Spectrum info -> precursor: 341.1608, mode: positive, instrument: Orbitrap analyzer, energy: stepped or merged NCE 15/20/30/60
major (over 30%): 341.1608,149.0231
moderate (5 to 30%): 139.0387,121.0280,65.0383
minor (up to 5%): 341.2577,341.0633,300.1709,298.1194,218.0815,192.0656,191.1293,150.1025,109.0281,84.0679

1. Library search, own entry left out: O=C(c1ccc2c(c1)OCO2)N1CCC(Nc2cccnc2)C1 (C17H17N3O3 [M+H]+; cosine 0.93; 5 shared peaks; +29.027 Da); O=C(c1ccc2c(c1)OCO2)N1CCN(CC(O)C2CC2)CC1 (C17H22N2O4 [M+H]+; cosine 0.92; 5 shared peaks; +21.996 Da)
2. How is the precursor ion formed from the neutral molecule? [M+H]+
3. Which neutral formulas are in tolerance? C18H20N4O3 (0.0 ppm), C15H21FN4O4 (-3.4 ppm), C11H17FN10O2 (+4.5 ppm), C15H26F2O4S (+4.5 ppm); 26 CHNOPSFCl formulas within 5 ppm
4. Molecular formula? C18H20N4O3
5. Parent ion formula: C18H21N4O3+
6. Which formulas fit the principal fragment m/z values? 192.0656 C10H10NO3+; 150.1025 C8H12N3+; 149.0231 C8H5O3+; 121.0280 C7H5O2+; 65.0383 C5H5+
7. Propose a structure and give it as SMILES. c1cc2c(cc1C(=O)N1CCN(Cc3ncc(C)cn3)CC1)OCO2
